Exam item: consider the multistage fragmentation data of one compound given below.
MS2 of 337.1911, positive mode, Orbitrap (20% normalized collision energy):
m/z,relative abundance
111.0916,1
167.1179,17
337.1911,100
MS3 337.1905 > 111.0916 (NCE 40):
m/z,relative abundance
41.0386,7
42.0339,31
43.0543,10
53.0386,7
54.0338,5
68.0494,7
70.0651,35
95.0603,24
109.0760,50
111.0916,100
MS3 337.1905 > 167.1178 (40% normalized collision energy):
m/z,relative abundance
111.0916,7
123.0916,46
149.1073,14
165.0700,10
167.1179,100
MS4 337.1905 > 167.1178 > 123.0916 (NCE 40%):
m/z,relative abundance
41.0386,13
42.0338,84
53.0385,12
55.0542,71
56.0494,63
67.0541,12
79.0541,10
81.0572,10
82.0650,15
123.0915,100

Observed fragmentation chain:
C21H25N2O2+ -(C15H14O2)-> C6H11N2+
C21H25N2O2+ -(C12H10O)-> C9H15N2O+ -(C2H4O)-> C7H11N2+
Adduct	[M+H]+
Formula	C21H24N2O2
Name	3-(4-phenylphenoxy)-1-(3,4,5-trimethylpyrazolyl)propan-2-ol
Smiles	Cc1nn(CC(O)COc2ccc(-c3ccccc3)cc2)c(C)c1C
